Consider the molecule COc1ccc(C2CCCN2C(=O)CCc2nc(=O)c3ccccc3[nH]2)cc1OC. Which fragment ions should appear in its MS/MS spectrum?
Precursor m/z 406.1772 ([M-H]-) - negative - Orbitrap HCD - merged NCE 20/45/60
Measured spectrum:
<pre>
116.0376; 22 <C7H4N2->
144.0323; 38 <C8H4N2O->
148.0524; 53
171.0557; 999 <C10H7N2O->
175.0632; 76 <C10H9NO2->
176.0222; 54
176.0710; 38 <C10H10NO2->
190.0869; 35 <C11H12NO2->
199.0509; 579 <C11H7N2O2->
406.1776; 471 <C23H24N3O4->
</pre>
